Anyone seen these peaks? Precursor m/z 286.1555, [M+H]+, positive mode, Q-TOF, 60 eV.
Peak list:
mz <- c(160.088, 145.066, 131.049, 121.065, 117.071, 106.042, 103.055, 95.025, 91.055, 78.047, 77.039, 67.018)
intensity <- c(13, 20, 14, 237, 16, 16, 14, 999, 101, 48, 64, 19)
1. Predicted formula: C16H19N3O2
2. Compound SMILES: COc1ccc(CC2CCN(C(=O)c3cc[nH]n3)C2)cc1
